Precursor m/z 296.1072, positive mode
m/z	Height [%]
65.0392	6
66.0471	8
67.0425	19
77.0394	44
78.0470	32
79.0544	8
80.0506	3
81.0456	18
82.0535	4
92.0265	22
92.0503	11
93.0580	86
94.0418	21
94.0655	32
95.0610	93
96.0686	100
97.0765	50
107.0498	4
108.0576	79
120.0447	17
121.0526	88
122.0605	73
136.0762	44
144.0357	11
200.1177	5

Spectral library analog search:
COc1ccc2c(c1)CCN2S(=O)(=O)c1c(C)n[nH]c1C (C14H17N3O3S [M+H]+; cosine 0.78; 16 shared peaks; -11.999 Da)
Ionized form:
[M+H]+
What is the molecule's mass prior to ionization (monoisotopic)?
295.0991
What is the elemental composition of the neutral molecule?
C13H17N3O3S
Indicative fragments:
77.0394 = phenyl
Putative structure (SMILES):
COc1ccc(N(C)S(=O)(=O)c2c(C)n[nH]c2C)cc1
MS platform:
Bruker timsTOF Pro 2
Collision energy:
60 eV
Collision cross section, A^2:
168.0
